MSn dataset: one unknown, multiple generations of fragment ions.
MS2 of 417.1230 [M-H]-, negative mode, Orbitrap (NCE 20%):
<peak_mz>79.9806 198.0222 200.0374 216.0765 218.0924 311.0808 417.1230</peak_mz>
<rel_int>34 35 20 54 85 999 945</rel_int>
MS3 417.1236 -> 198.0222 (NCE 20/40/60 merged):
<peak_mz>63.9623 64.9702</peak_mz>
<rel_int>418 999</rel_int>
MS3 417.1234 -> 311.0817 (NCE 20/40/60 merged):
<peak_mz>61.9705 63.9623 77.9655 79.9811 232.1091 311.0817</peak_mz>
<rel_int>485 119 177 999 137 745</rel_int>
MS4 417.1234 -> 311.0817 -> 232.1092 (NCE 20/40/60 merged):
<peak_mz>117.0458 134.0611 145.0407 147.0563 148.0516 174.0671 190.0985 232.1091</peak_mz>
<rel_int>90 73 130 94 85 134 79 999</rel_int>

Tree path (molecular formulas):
C19H21N4O5S- -(C11H13N3O2)-> C8H8NO3S-
C19H21N4O5S- -(C7H6O)-> C12H15N4O4S-
What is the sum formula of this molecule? C19H22N4O5S. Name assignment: 5-(4-{[(2-METHOXYPHENYL)METHYL]SULFAMOYL}-5-METHYLFURAN-2-YL)-N,N-DIMETHYL-1H-PYRAZOLE-4-CARBOXAMIDE. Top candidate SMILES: COc1ccccc1CNS(=O)(=O)c1cc(-c2[nH]ncc2C(=O)N(C)C)oc1C.
